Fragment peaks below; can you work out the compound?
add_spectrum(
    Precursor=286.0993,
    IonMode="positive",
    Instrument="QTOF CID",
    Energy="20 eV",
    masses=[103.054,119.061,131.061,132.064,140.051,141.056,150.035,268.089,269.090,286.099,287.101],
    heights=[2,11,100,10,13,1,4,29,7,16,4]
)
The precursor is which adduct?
[M+H]+
What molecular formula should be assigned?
C15H12FN3O2
Propose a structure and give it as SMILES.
O=C(Cn1ncc2ccccc21)Nc1c(O)cccc1F
